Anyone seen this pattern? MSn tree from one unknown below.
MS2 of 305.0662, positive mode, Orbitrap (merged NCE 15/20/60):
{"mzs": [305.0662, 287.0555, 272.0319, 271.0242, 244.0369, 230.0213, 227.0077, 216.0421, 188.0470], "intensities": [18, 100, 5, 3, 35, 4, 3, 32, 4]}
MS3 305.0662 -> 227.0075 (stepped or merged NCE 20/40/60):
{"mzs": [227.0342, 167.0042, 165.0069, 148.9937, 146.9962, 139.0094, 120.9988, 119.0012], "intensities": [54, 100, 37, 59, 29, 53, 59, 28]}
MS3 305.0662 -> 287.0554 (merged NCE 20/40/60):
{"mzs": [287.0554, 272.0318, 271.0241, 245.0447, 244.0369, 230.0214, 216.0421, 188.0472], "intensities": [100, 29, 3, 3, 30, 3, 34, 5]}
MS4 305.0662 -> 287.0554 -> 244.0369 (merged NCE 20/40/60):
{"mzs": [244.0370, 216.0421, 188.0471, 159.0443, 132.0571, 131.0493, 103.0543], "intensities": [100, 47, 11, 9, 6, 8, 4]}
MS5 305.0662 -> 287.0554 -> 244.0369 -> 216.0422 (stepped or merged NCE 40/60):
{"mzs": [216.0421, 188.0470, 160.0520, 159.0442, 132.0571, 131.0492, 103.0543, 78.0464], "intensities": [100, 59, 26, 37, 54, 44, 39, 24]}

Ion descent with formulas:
C15H13O7+ -(H2O)-> C15H11O6+ -(C2H3O)-> C13H8O5+ -(CO)-> C12H8O4+
{"adduct": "[M+H-H2O]+", "formula": "C15H14O8", "name": "methyl 3,7,8-trihydroxy-3-methyl-10-oxo-1,4-dihydropyrano[4,3-b]chromene-9-carboxylate", "smiles": "c12c(oc3cc(O)c(O)c(C(=O)OC)c3c1=O)CC(C)(O)OC2"}
